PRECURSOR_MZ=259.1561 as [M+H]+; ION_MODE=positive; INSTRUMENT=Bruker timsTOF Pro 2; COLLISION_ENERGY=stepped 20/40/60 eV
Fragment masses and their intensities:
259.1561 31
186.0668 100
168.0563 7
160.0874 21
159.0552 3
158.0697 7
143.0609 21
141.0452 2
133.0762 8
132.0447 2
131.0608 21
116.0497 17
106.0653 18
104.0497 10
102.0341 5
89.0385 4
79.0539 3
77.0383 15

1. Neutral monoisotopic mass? 258.1481
2. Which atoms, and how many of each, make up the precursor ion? C14H19N4O+
3. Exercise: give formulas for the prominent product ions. 186.0668 C10H8N3O+; 168.0563 C10H6N3+; 160.0874 C9H10N3+; 158.0697 C9H8N3+; 143.0609 C9H7N2+; 77.0383 C6H5+
4. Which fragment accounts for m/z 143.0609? C9H7N2+
5. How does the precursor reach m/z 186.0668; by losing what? C4H11N
6. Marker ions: 77.0383 = phenyl
7. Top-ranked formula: C14H18N4O
8. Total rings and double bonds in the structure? 8
9. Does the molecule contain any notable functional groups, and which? urea; benzene ring; pyrazole
10. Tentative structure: CCC(C)NC(=O)Nc1cnn(-c2ccccc2)c1
